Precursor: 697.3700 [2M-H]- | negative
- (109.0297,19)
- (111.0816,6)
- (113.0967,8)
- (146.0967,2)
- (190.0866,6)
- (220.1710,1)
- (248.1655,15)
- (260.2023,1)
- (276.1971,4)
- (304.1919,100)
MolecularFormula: C19H27NO5
Which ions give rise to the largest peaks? 304.1919 C18H26NO3-, 248.1655 C15H22NO2-, 113.0967 C7H13O-, 111.0816 C7H11O-, 109.0297 C6H5O2-
Give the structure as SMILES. Cc1cc(C(=O)N2CCC(OC3CCC(C)CC3)CC2)oc1C(=O)O
Instrument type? Bruker timsTOF Pro 2
Energy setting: 60 eV
CCS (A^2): 269.3
